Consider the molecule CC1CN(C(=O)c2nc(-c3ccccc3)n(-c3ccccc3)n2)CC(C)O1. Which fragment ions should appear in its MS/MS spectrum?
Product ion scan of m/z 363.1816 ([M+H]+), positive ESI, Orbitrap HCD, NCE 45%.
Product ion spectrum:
* 305.139 -> 2,
* 278.129 -> 2,
* 266.092 -> 100,
* 265.110 -> 4,
* 260.118 -> 2,
* 222.103 -> 4,
* 166.005 -> 4,
* 160.076 -> 3,
* 145.039 -> 3,
* 117.044 -> 15,
* 98.096 -> 33,
* 95.049 -> 5,
* 89.038 -> 5,
* 81.070 -> 3,
* 56.049 -> 3
